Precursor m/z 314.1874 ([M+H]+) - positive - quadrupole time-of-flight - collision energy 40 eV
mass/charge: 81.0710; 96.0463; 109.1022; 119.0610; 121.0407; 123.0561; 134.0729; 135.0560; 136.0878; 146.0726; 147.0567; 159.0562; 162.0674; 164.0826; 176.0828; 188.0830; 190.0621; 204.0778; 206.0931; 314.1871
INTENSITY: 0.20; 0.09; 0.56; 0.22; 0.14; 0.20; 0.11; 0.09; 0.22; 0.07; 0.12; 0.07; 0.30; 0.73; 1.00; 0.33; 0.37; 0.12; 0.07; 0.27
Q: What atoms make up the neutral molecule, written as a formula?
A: C18H23N3O2
Q: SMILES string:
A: C=CC1(CC(=O)Nc2cn(C)nc2-c2ccco2)CCCCC1
